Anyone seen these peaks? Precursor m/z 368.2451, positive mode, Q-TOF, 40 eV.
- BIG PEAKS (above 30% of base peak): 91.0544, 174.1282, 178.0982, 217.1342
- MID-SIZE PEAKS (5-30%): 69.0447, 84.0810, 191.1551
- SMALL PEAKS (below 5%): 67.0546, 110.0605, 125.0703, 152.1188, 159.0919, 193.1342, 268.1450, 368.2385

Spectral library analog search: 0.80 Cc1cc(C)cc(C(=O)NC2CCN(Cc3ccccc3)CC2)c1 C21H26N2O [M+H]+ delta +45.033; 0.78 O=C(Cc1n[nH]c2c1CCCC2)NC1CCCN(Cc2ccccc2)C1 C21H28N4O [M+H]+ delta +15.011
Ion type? [M+H]+
Formula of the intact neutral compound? C21H29N5O
Informative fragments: 91.0544 = benzyl/tropylium; 84.0810 = tetrahydropyridinium (piperidine type)
Identify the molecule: 1-(1-benzylpiperidin-3-yl)-3-[2-(1H-imidazol-1-yl)cyclopentyl]urea
What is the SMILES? O=C(NC1CCCN(Cc2ccccc2)C1)NC1CCCC1n1ccnc1
